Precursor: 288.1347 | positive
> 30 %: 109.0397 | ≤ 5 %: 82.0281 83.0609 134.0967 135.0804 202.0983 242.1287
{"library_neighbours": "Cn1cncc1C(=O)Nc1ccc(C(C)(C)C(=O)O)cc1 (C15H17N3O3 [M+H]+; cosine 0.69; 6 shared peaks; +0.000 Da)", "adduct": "[M+H]+", "formula": "C15H17N3O3", "smiles": "Cn1cc(C(=O)Nc2ccc(C(C)(C)C(=O)O)cc2)cn1", "instrument": "Bruker timsTOF Pro 2", "collision_energy": "40 eV", "ccs": "173.6"}
